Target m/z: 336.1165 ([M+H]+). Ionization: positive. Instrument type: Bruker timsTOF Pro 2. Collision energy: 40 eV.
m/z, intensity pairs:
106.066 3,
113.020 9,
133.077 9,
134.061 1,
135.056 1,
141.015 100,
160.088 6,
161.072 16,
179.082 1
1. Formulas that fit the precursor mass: C9H22ClN3O8 (-1.0 ppm), C16H15F2N3O3 (+3.2 ppm), C12H24Cl2FNO4 (+7.7 ppm), C13H17ClF3N5 (-9.7 ppm); 67 CHNOPSFCl formulas within 10 ppm
2. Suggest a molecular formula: C16H15F2N3O3
3. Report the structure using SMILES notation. O=C(O)c1cn[nH]c1C1CCCCN1C(=O)c1cccc(F)c1F
